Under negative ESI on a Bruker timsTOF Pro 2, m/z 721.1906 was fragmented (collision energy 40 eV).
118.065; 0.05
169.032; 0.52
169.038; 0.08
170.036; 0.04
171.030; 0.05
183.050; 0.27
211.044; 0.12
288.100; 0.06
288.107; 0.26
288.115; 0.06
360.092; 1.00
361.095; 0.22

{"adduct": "[2M-H]-", "neutral_mass": "361.0984", "formula": "C18H19NO5S", "fragments": "288.107 C16H18NO2S-; 211.044 C10H11O3S-; 169.032 C8H9O2S-; 118.065 C8H8N-", "name": "2-{N-benzyl-1-[4-(ethanesulfonyl)phenyl]formamido}acetic acid", "smiles": "CCS(=O)(=O)c1ccc(C(=O)N(CC(=O)O)Cc2ccccc2)cc1"}
